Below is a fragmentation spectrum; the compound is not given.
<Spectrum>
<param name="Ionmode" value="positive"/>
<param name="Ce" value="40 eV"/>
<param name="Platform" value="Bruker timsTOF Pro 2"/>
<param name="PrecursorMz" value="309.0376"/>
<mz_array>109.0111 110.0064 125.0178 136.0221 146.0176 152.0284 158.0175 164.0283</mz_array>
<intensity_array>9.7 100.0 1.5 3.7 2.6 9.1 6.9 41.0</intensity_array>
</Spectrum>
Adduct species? [M+H]+. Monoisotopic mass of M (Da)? 308.0299. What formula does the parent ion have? C13H11ClFN4S+. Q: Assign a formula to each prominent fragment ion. 164.0283 C7H6N3S+; 158.0175 C7H6ClFN+; 152.0284 C6H6N3S+. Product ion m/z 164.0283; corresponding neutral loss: C6H5ClFN. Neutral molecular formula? C13H10ClFN4S. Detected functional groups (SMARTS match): aniline nitrogen; benzene ring; thiophene; aryl fluoride; aryl chloride. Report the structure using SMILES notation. Fc1ccc(NCc2nc(-c3cccs3)n[nH]2)c(Cl)c1. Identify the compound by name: 2-chloro-4-fluoro-N-{[3-(thiophen-2-yl)-1H-1,2,4-triazol-5-yl]methyl}aniline.
